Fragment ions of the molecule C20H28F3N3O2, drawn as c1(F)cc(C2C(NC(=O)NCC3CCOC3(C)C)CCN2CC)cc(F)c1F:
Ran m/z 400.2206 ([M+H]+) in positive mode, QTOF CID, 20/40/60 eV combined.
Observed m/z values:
400.222 [100] <C20H29F3N3O2+>; 300.132 [12] <C14H17F3N3O+>; 271.106 [66] <C13H14F3N2O+>; 245.126 [32] <C12H16F3N2+>; 228.100 [47] <C12H13F3N+>
226.084 [6] <C12H11F3N+>; 200.069 [18] <C10H9F3N+>; 198.053 [5] <C10H7F3N+>; 183.042 [5] <C10H6F3+>; 171.041 [4] <C9H6F3+>
151.036 [3] <C9H5F2+>; 145.026 [6] <C7H4F3+>
